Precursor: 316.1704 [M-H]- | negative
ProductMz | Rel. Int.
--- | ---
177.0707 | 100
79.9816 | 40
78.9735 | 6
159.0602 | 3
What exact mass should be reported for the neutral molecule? 317.1773. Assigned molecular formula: C14H27N3O3S. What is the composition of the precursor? C14H26N3O3S-. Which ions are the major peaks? 79.9816 H2NO2S-, 78.9735 HNO2S-. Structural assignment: CC1CCC(CNC(=O)N2CCC(CS(N)(=O)=O)CC2)C1. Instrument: Bruker timsTOF Pro 2. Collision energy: 40 eV. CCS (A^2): 186.2.
